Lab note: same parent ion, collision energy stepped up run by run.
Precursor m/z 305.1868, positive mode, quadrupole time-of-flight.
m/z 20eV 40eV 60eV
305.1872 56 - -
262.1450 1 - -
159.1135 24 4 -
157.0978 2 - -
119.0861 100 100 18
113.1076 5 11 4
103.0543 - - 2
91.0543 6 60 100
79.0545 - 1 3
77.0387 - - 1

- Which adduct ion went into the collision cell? [M+H]+
- Exercise: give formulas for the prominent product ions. 159.1135 C7H15N2O2+, 119.0861 C9H11+, 113.1076 C6H13N2+
- Suggest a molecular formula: C17H24N2O3
- SMILES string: CC(C(=O)O)N1CCN(C(=O)C(C)(C)c2ccccc2)CC1
